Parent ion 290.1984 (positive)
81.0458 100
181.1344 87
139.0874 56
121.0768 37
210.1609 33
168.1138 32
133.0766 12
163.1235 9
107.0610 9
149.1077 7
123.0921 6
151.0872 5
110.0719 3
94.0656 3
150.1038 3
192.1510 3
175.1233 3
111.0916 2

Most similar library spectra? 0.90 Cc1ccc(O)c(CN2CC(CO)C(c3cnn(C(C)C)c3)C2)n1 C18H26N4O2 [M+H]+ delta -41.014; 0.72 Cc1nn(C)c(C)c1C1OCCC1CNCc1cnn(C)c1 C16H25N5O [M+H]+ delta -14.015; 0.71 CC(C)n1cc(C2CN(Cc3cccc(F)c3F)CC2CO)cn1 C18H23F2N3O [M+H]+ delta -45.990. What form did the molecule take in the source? [M+H]+. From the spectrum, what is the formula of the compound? C15H23N5O. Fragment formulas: 210.1609 C11H20N3O+, 181.1344 C10H17N2O+, 139.0874 C7H11N2O+, 121.0768 C7H9N2+, 81.0458 C4H5N2+. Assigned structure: CC(C)n1cc(C2CN(Cc3cnc[nH]3)CC2CO)cn1. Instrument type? Bruker timsTOF Pro 2. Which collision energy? 40 eV.
